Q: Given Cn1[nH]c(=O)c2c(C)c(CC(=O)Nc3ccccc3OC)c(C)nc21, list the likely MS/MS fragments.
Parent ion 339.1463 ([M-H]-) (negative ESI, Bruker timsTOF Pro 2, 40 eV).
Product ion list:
>30%: 175.075
5-30%: 190.098 [C10H12N3O-],201.055
<5%: 216.079 [C11H10N3O2-]
Ion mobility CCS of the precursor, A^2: 194.2
